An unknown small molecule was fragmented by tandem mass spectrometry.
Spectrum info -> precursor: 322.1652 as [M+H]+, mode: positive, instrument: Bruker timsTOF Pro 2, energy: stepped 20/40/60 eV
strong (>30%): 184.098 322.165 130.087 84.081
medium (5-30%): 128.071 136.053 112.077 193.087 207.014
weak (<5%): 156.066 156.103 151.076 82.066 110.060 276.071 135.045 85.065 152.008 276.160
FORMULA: C17H23NO5
SMILES: COc1cc(C)ccc1OCCC(=O)N1CCC(C)(C(=O)O)C1
